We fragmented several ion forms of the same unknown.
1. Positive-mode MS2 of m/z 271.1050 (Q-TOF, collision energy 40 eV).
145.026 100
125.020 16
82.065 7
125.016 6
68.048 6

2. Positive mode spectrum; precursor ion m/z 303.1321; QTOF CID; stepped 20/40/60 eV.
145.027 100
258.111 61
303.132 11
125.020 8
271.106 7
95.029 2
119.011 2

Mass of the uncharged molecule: 302.1239 from 271.1050 as [M+H-CH3OH]+, 302.1248 from 303.1321 as [M+H]+.
Formula	C14H17F3N2O2
Fragments	from the [M+H-CH3OH]+ precursor, 145.026 C7H4F3+, 125.020 C7H3F2+, 82.065 C5H8N+, 68.048 C4H6N+
Smiles	COCC1(C(N)=O)CCCN1Cc1cc(F)c(F)c(F)c1
Name	2-(methoxymethyl)-1-[(3,4,5-trifluorophenyl)methyl]pyrrolidine-2-carboxamide
